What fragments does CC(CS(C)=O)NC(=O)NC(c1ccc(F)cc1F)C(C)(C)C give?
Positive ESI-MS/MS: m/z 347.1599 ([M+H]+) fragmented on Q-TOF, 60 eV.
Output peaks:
79.022,3 <C2H7OS+>|101.021,3|101.039,15|101.071,5 <C4H9N2O+>|105.038,2 <C4H9OS+>|107.030,2|121.045,18|127.036,100 <C7H5F2+>|141.052,31
